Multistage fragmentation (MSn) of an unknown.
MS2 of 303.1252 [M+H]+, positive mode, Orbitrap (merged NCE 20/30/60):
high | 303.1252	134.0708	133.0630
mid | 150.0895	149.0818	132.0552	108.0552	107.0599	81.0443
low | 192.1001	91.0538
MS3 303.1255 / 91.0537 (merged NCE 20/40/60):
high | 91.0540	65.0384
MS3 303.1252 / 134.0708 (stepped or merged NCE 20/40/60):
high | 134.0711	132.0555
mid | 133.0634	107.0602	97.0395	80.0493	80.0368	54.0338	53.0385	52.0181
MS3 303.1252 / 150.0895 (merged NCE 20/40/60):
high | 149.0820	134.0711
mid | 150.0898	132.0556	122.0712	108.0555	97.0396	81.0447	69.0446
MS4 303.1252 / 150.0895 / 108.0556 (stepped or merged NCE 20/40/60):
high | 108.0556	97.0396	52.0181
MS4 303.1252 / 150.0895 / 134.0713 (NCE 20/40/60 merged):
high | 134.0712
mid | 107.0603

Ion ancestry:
C15H16FN4O2+, minus C8H9FN4O2 gives C7H7+
C15H16FN4O2+, minus C8H8FNO2 gives C7H8N3+
C15H16FN4O2+, minus C8H6FO2 gives C7H10N4+, minus C2H4N gives C5H6N3+
C15H16FN4O2+, minus C8H6FO2 gives C7H10N4+, minus H2N gives C7H8N3+
What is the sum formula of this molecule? C15H15FN4O2
Which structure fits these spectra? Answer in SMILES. O=C(COc1ccc(F)cc1)NC1CN(c2cnccn2)C1
